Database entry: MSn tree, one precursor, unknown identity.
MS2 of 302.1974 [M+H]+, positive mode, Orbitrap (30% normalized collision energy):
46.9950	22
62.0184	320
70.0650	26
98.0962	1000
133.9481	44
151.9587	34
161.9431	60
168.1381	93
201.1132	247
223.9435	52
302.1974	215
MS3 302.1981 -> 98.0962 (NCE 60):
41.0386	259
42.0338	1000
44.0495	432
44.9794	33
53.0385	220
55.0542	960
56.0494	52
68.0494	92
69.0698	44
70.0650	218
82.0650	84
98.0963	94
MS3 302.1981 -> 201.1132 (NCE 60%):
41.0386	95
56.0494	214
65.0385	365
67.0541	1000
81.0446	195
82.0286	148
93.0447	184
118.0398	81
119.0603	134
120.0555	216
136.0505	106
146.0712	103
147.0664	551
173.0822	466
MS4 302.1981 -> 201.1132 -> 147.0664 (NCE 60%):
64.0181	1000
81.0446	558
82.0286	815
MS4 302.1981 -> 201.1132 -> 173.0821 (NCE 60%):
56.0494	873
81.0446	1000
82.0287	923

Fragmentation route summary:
C16H24N5O+ -(C10H12N4O)-> C6H12N+
C16H24N5O+ -(C5H11NO)-> C11H13N4+ -(C4H6)-> C7H7N4+
C16H24N5O+ -(C5H11NO)-> C11H13N4+ -(C2H4)-> C9H9N4+
Question: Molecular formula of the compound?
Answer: C16H23N5O
Question: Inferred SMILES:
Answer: c1cc2c(NC3CCN(CC4CCOC4)CC3)ncnn2c1
